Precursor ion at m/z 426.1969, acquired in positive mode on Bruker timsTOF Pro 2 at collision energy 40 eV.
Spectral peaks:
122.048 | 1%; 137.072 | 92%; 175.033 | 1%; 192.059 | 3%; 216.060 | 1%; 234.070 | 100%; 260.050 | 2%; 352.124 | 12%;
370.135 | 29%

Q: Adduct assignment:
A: [M+H]+
Q: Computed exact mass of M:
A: 425.1885
Q: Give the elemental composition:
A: C22H27N5O2S
Q: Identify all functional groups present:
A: amide, benzene ring, pyrazole, thiazole
Q: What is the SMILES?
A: CC(=O)Nc1ccc(-c2csc(NC(=O)c3cc(C(C)C)n(C(C)(C)C)n3)n2)cc1
